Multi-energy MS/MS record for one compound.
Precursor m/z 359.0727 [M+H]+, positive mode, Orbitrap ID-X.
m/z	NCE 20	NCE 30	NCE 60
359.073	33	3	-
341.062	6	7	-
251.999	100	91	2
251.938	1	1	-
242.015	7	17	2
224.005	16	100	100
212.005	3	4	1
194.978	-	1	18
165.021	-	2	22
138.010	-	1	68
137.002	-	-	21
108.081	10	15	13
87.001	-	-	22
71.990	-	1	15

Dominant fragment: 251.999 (C10H7ClN3OS+) at low energy, 224.005 (C9H7ClN3S+) at high energy.
What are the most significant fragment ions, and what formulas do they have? 251.999 C10H7ClN3OS+; 224.005 C9H7ClN3S+; 194.978 C8H4ClN2S+; 108.081 C7H10N+; 71.990 C2H2NS+
Suggest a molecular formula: C17H15ClN4OS
Write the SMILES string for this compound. Cc1ccccc1NC(=O)CSc1n[nH]c(-c2ccc(Cl)cc2)n1
